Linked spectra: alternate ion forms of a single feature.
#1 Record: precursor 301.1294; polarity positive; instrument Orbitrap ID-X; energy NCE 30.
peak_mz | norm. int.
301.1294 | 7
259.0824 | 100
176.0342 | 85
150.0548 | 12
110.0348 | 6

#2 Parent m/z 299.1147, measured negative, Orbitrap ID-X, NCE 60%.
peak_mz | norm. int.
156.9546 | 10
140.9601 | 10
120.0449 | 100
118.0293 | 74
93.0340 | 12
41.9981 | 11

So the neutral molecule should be 300.1221 from 301.1294 as [M+H]+; 300.1220 from 299.1147 as [M-H]-.
1. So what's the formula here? C15H16N4O3
2. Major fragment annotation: from the [M-H]- precursor, 120.0449 C7H6NO-; 118.0293 C7H4NO-; 93.0340 C6H5O-; 41.9981 CNO-
3. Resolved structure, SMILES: CC(C)n1cc(NC(=O)c2ccc3c(c2)NC(=O)CO3)cn1
